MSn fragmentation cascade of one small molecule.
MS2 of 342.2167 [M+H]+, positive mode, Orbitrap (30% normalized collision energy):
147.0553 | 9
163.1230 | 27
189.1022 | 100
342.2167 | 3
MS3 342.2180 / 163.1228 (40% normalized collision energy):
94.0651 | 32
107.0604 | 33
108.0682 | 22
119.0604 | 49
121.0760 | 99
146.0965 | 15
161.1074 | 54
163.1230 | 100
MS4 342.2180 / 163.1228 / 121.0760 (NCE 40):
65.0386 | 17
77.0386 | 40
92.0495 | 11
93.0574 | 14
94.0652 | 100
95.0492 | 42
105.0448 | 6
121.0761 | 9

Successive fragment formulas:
C20H28N3O2+, minus C10H13NO2 gives C10H15N2+, minus C3H6 gives C7H9N2+
From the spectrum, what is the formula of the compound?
C20H27N3O2
Suggested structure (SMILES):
O=C(Nc1ccccc1N1CCCC1)NC1C2CCOC2C12CCC2
